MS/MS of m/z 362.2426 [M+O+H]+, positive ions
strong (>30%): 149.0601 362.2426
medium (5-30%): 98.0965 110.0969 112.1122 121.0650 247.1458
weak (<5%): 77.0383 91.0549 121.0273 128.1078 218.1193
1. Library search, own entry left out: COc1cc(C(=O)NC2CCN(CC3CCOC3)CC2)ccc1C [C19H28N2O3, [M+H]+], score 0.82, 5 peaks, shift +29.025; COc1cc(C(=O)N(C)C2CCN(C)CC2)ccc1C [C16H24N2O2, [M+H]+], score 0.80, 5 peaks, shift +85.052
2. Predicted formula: C20H31N3O2
3. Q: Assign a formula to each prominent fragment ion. 149.0601 C9H9O2+, 121.0650 C8H9O+, 98.0965 C6H12N+
4. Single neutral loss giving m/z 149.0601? C11H23N3O
5. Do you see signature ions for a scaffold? 77.0383 = phenyl
6. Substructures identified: amide; tertiary amine; benzene ring; piperidine; piperazine
7. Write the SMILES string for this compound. CCOc1cccc(C(=O)N2CCN(CC3CCCCN3C)CC2)c1
8. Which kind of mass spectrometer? Bruker timsTOF Pro 2
9. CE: 20/40/60 eV combined
10. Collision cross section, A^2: 199.2
